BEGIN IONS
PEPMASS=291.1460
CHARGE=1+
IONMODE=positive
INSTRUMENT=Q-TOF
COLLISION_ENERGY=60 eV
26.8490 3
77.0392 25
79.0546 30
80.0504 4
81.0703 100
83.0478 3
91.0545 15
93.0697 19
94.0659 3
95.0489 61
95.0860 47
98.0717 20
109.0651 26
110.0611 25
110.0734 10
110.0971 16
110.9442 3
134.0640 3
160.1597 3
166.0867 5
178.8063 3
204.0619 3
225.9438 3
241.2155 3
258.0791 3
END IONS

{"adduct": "[M+H]+", "formula": "C14H18N4O3", "fragments": "109.0651 C7H9O+, 95.0860 C7H11+, 95.0489 C6H7O+, 81.0703 C6H9+, 79.0546 C6H7+", "rdbe": "8", "smiles": "C12CCCCC1C(=O)N(CC(=O)Nc1ccn(C)n1)C2=O"}
